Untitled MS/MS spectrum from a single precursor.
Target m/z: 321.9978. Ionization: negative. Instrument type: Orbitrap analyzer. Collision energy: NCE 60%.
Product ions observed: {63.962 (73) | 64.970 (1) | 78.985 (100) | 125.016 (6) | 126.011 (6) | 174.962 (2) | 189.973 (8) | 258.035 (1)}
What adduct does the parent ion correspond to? [M-H]-
Which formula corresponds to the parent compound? C11H14ClNO4S2
SMILES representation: CC1(NS(=O)(=O)c2ccc(Cl)cc2)CCS(=O)(=O)C1
